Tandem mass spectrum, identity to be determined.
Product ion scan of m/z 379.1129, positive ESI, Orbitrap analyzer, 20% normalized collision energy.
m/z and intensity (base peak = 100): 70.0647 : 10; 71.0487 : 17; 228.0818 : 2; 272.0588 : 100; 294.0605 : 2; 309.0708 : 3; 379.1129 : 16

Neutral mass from [M+H]+: 379.1129 - 1.0073 = 378.1056 Da.
formula_candidates=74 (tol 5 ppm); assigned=C18H19FN2O4S; error=+1.8 ppm; rdbe=10
Assigned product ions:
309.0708 C14H14FN2O3S+, loss of C4H6O
71.0487 C4H7O+, loss of C14H13FN2O3S
70.0647 C4H8N+, loss of C14H12FNO4S
Identified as Cc1cc(NC(=O)c2cccc(S(=O)(=O)NC3CCOC3)c2)ccc1F (molecular formula C18H19FN2O4S).
